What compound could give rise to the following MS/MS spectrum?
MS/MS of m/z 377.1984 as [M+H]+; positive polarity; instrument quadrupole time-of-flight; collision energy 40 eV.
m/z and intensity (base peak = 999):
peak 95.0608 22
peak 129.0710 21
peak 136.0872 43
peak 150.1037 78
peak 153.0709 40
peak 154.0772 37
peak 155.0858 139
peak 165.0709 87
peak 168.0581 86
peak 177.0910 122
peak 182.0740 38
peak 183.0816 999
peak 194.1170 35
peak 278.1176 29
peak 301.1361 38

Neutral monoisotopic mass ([M+H]+): 377.1984 - 1.0073 = 376.1911 Da
65 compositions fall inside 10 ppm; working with C22H24N4O2 (+3.2 ppm; RDBE 13).
Annotated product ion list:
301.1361 C20H17N2O+, loss of C2H8N2O
183.0816 C13H11O+, loss of C9H14N4O
165.0709 C13H9+, loss of C9H16N4O2
155.0858 C12H11+, loss of C10H14N4O2
154.0772 C12H10+, loss of C10H15N4O2
153.0709 C12H9+, loss of C10H16N4O2
150.1037 C8H12N3+, loss of C14H13NO2
136.0872 C7H10N3+, loss of C15H15NO2
Pretty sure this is (5R,6S)-6-(1-methyl-1H-pyrazol-4-yl)-5-{[(3-phenoxyphenyl)methyl]amino}piperidin-2-one, C22H24N4O2, SMILES Cn1cc(C2NC(=O)CCC2NCc2cccc(Oc3ccccc3)c2)cn1.
